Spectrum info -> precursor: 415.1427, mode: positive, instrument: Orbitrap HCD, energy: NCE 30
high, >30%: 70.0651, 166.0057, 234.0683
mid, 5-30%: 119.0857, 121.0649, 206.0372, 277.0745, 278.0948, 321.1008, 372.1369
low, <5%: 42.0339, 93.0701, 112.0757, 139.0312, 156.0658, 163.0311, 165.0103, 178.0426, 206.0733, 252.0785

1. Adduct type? [M+H]+
2. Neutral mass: 414.1346
3. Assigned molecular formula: C22H23ClN2O4
4. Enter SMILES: CCN1C(=O)NC(c2ccc(Cl)cc2)C(C(=O)OCCOc2ccccc2)=C1C
